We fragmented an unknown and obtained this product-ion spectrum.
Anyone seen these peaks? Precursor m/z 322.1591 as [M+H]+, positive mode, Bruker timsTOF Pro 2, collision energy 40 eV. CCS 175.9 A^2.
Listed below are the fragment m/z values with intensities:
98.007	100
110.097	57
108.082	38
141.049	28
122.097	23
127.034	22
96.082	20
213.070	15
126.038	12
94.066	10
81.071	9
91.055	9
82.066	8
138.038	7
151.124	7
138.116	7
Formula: C16H23N3O2S
Name: N-{6-azaspiro[2.5]octan-1-yl}-2-(prop-2-en-1-yloxy)-N-[(1,3-thiazol-2-yl)methyl]acetamide
Smiles: C=CCOCC(=O)N(Cc1nccs1)C1CC12CCNCC2
